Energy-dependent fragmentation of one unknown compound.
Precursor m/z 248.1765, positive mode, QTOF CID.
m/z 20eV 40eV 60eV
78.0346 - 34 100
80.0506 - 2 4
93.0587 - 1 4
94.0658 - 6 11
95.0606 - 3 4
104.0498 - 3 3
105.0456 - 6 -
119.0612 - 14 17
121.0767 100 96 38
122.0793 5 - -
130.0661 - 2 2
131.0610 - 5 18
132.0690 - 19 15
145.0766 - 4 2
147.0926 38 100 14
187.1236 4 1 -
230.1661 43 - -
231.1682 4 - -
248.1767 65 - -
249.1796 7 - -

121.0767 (C7H9N2+) dominates at low energy and 78.0346 (C5H4N+) at high energy.
Which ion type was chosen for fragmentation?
[M+H]+
Which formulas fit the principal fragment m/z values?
230.1661 C14H20N3+; 147.0926 C9H11N2+; 132.0690 C8H8N2+; 131.0610 C8H7N2+; 121.0767 C7H9N2+; 119.0612 C7H7N2+; 94.0658 C6H8N+; 78.0346 C5H4N+
Formula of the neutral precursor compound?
C14H21N3O
Proposed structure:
OC(CN1CCN(c2ccccn2)CC1)C1CC1
Which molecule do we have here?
1-cyclopropyl-2-[4-(pyridin-2-yl)piperazin-1-yl]ethan-1-ol
